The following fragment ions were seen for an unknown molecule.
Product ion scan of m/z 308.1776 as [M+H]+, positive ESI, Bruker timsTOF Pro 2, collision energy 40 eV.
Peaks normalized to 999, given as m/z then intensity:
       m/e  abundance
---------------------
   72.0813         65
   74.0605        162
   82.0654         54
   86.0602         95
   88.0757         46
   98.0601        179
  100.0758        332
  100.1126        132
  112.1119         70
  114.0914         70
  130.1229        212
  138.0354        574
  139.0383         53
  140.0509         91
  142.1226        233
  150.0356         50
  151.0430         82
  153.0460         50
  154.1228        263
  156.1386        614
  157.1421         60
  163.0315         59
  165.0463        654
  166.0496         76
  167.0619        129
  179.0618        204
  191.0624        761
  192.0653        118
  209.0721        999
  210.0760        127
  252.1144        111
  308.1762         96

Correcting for [M+H]+, the parent compound comes out at 308.1776 - 1.0073 = 307.1703 Da.
Taking C16H22FN3O2 from the 15 candidates at 10 ppm (+2.3 ppm error, RDBE 7).
Major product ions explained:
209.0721 C10H10FN2O2+, loss of C6H13N
191.0624 C10H8FN2O+, loss of C6H15NO
165.0463 C8H6FN2O+, loss of C8H17NO
156.1386 C9H18NO+, loss of C7H5FN2O
138.0354 C7H5FNO+, loss of C9H18N2O
The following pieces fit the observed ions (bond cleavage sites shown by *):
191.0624 *CC(*)CNc1nc2cc(F)ccc2o1
165.0463 *CNc1nc2cc(F)ccc2o1
156.1386 *CC1CN(CC(C)C)CCO1
138.0354 *c1nc2cc(F)ccc2o1
We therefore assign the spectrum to c1cc2oc(NCC3CN(CC(C)C)CCO3)nc2cc1F, a compound of formula C16H22FN3O2.
